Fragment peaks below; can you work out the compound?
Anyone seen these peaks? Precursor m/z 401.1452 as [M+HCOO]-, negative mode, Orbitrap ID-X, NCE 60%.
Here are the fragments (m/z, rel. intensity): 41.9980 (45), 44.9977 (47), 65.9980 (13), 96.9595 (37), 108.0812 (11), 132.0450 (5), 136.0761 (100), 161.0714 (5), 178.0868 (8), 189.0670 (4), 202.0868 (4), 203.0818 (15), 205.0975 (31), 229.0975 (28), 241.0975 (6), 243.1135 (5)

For [M+HCOO]- the neutral molecule weighs 401.1452 - 44.9982 = 356.1470.
We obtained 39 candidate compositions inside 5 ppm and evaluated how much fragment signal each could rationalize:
C11H17FN10O3 +0.2 ppm, 90%
C19H21FN4S -0.3 ppm, 90%
C9H19F3N10S +0.8 ppm, 90%
C14H16N10O2 +3.4 ppm, 90%
C18H20N4O4 -4.1 ppm, 90%
NOTE: C18H20N4O4 and C14H16N10O2 tie on coverage -> reporting C18H20N4O4 (-4.1 ppm, RDBE 11)
Assign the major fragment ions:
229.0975 C13H13N2O2-, loss of C6H8N2O4
205.0975 C11H13N2O2-, loss of C8H8N2O4
203.0818 C11H11N2O2-, loss of C8H10N2O4
136.0761 C8H10NO-, loss of C11H11N3O5
41.9980 CNO-, loss of C18H21N3O5; cyanate
Structure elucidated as CC(C)c1cc(C(=O)N2CC3CC2C3c2ocnc2C(N)=O)cc(=O)[nH]1; its formula is C18H20N4O4.
